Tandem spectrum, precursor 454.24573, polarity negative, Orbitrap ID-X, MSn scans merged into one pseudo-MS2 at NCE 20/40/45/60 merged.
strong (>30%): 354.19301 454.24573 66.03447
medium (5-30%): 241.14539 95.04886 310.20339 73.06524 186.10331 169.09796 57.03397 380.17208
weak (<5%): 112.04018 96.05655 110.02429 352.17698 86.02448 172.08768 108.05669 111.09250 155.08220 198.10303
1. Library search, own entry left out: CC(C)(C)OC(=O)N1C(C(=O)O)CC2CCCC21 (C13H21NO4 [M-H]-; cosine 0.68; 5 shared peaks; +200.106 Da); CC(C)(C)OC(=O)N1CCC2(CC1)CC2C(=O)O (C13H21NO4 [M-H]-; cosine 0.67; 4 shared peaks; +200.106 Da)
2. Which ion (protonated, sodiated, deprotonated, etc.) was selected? [M-H]-
3. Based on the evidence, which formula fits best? C24H33N5O4
4. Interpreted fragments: 354.19301 C19H24N5O2-; 310.20339 C18H24N5-; 241.14539 C14H17N4-; 186.10331 C11H12N3-; 169.09796 C8H13N2O2-; 95.04886 C4H5N3-; 73.06524 C4H9O-; 66.03447 C4H4N-
5. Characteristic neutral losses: C5H8O2 (a Boc group, as isobutene + CO2) to 354.19301
6. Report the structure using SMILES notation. Cc1cc(N2CCN(C3CC(C(=O)O)N(C(=O)OC(C)(C)C)C3)CC2)n(-c2ccccc2)n1
